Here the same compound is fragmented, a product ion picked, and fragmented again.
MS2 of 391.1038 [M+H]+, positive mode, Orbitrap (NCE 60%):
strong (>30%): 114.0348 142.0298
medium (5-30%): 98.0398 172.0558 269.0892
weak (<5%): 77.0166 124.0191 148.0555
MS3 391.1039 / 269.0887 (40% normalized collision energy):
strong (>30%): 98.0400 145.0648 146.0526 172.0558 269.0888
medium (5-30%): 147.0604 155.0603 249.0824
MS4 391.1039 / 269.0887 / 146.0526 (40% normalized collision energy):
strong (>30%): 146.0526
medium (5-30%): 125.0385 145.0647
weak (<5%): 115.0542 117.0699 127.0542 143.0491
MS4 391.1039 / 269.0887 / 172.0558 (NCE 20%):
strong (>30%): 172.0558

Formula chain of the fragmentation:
C18H17F2N4O2S+, minus C2H6N2O2S gives C16H11F2N2+, minus C6H4FN2 gives C10H7F+
C18H17F2N4O2S+, minus C2H6N2O2S gives C16H11F2N2+, minus C5H4FN gives C11H7FN+
{"formula": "C18H16F2N4O2S", "smiles": "NC1=NC2(c3cc(NC(=O)c4ccc(F)cn4)ccc3F)COCC2CS1"}
